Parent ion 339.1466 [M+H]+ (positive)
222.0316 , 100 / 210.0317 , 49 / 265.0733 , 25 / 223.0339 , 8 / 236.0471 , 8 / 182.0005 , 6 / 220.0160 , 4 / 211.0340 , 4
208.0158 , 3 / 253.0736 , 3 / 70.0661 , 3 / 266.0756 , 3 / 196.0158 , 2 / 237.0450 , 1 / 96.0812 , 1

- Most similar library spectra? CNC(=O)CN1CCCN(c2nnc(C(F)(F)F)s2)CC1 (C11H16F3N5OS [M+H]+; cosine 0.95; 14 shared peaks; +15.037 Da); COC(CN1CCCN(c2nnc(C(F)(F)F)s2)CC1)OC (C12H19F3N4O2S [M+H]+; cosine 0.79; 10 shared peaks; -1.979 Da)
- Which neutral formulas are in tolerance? C13H21F3N4OS (+1.5 ppm), C14H26O7S (-1.8 ppm), C18H18N4O3 (+4.2 ppm), C13H16F2N8O (-6.5 ppm); 51 CHNOPSFCl formulas within 10 ppm
- So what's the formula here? C13H21F3N4OS
- Which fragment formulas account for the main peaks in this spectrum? 265.0733 C9H12F3N4S+; 222.0316 C7H7F3N3S+; 210.0317 C6H7F3N3S+
- Connectivity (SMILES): CC(C)(O)CCN1CCCN(c2nnc(C(F)(F)F)s2)CC1
- MS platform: Bruker timsTOF Pro 2
- CE: 40 eV
- CCS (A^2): 167.2
